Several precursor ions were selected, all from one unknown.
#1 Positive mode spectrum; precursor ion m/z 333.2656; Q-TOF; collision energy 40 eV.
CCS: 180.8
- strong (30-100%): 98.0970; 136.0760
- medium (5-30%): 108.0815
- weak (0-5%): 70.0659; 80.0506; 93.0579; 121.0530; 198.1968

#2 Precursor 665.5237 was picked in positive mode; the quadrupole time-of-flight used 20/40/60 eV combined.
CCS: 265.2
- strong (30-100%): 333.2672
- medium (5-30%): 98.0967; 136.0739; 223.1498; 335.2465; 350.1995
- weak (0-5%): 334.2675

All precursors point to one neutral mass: 332.2583 from 333.2656 as [M+H]+; 332.2582 from 665.5237 as [2M+H]+.
Formula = C19H32N4O
Fragments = from the [2M+H]+ precursor, 333.2672 C19H33N4O+; 136.0739 C8H10NO+; 98.0967 C6H12N+
Smiles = CC(C)c1[nH]ccc1C(=O)N1CCN(C2CCN(C)CC2)C(C)C1
